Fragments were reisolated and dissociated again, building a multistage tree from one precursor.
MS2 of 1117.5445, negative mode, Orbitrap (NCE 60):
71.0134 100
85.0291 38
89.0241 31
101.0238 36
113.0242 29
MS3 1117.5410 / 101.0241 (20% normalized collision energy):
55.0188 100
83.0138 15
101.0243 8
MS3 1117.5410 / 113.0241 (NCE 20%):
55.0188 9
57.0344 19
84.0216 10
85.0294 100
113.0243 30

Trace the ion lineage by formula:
C54H85O24-, minus C50H80O21 gives C4H5O3-
C54H85O24-, minus C49H80O21 gives C5H5O3-
Adduct	[M-H]-
Formula	C54H86O24
Smiles	CC1(C)CCC2(C(=O)OC3OC(CO)C(O)C(O)C3O)CCC3(C)C(=CCC4C5(C)CCC(OC6OC(C(=O)O)C(OC7OC(CO)C(O)C(O)C7O)C(O)C6OC6OC(CO)C(O)C(O)C6O)C(C)(C)C5CCC43C)C2C1
